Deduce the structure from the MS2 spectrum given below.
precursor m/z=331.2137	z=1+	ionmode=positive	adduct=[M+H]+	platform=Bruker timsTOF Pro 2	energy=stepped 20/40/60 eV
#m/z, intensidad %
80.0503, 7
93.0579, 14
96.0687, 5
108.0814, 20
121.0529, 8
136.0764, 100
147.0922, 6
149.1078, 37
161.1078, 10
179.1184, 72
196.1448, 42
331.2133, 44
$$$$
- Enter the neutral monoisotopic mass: 330.2056
- What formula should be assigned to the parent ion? C18H27N4O2+
- What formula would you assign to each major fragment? 196.1448 C10H18N3O+, 179.1184 C10H15N2O+, 136.0764 C8H10NO+
- Any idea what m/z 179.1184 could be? C10H15N2O+
- What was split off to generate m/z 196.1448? C8H9NO
- What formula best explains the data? C18H26N4O2
- What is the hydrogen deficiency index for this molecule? 8
- Detected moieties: amide, imidazole
- Structure, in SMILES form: CC(C)c1[nH]ccc1C(=O)NC(c1nccn1C)C1CCOCC1
